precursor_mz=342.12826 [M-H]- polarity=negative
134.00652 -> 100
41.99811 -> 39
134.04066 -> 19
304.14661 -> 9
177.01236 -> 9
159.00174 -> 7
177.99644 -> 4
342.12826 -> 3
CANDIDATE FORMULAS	C9H23FN7O2PS (-0.1 ppm), C18H21N3O2S (+0.3 ppm), C11H21N9S2 (-1.7 ppm), C15H25ClF3NS (+2.0 ppm), C13H24F3N3S2 (-2.4 ppm); 30 CHNOPSFCl formulas within 5 ppm
FORMULA	C18H21N3O2S
NAME	N-(1-cyclohexyl-5-oxopyrrolidin-3-yl)thieno[3,2-b]pyridine-6-carboxamide
SMILES	O=C(NC1CC(=O)N(C2CCCCC2)C1)c1cnc2ccsc2c1
INSTRUMENT	Orbitrap ID-X
COLLISION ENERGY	45% (normalized)
